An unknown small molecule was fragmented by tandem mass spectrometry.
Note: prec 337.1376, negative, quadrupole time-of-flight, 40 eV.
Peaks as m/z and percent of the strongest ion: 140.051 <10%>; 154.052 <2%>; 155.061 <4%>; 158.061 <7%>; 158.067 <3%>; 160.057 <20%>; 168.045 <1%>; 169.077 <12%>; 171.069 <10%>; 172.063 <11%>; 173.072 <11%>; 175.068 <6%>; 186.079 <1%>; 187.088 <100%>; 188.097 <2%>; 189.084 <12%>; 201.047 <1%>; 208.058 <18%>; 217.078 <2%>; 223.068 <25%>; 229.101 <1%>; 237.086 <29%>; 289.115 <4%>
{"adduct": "[M-H]-", "formula": "C17H20F2N2O3", "smiles": "Cc1cc(NCC2(O)CCOCC2)c2cc(OC(F)F)ccc2n1"}
